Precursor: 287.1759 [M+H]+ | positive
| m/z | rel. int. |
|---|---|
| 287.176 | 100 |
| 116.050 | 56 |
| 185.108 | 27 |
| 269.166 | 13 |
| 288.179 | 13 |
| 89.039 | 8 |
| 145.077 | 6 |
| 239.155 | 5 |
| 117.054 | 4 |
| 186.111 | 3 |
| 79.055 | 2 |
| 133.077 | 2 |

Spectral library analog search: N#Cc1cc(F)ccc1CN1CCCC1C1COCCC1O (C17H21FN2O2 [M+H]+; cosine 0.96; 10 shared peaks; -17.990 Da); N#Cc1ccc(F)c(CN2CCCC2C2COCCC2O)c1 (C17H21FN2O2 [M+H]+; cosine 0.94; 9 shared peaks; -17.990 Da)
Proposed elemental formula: C17H22N2O2
Determine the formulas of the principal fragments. 269.166 C17H21N2O+; 239.155 C16H19N2+; 185.108 C12H13N2+; 145.077 C9H9N2+; 116.050 C8H6N+; 89.039 C7H5+
Functional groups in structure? alcohol, tertiary amine, nitrile, benzene ring, pyrrolidine
Canonical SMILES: N#Cc1ccccc1CN1CCCC1C1COCCC1O
Instrument: Bruker timsTOF Pro 2
Which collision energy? 20/40/60 eV combined
CCS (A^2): 161.8
